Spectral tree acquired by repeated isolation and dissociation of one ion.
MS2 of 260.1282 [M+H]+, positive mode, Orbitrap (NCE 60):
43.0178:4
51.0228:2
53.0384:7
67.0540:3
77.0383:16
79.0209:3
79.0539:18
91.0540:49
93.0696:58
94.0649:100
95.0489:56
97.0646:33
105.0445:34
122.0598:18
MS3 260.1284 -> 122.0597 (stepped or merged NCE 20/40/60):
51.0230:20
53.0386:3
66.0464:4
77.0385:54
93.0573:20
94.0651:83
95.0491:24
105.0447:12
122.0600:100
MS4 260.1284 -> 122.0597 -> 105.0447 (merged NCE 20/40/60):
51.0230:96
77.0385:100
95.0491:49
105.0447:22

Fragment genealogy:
C15H18NO3+ -(C8H10O2)-> C7H8NO+
Q: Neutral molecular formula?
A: C15H17NO3
Q: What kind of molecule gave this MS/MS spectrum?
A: Amino acids, peptides, and analogues
Q: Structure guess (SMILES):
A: CC=CC=CC(CC(=O)O)Nc1ccc(C=O)cc1
